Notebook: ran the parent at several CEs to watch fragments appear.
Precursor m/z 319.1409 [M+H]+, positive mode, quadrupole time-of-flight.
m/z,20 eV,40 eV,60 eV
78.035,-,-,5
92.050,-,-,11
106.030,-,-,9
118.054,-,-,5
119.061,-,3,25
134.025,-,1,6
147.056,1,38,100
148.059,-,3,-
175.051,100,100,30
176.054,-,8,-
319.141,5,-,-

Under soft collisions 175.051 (C9H7N2O2+) leads; under hard collisions 147.056 (C8H7N2O+) leads.
1. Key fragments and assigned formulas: 175.051 C9H7N2O2+; 147.056 C8H7N2O+; 119.061 C7H7N2+
2. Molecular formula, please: C15H18N4O4
3. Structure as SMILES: CNC(=O)C1CN(C(=O)c2cn(C)nc2-c2ccoc2)CCO1
